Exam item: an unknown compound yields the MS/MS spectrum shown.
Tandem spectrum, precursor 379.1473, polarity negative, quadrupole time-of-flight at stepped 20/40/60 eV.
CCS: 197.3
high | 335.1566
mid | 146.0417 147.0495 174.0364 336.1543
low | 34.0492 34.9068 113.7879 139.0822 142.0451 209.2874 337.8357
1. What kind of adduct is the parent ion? [M-H]-
2. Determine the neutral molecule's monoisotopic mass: 380.1536
3. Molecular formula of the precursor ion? C22H20FN2O3-
4. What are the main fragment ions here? 335.1566 C21H20FN2O-, 174.0364 C10H5FNO-, 147.0495 C9H6FN-, 146.0417 C9H5FN-
5. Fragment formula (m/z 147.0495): C9H6FN-
6. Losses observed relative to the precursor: CO2 (carbon dioxide) to 335.1566
7. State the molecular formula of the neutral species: C22H21FN2O3
8. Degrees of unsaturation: 13
9. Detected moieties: carboxylic acid; amide; benzene ring; indole; piperidine; aryl fluoride
10. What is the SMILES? c1cccc(C2(C(=O)O)CCN(C(=O)Cc3c[nH]c4ccc(F)cc34)CC2)c1
11. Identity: 1-[2-(5-fluoro-1H-indol-3-yl)acetyl]-4-phenylpiperidine-4-carboxylic acid
